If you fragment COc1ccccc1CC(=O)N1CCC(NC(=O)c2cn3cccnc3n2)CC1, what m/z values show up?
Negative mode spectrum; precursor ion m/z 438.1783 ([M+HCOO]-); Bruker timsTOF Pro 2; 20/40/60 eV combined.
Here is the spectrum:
118.0406 (75, C6H4N3-), 118.0541 (16), 125.0716 (15, C6H9N2O-), 392.1705 (100, C21H22N5O3-), 395.1470 (6)
Collision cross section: 208.6
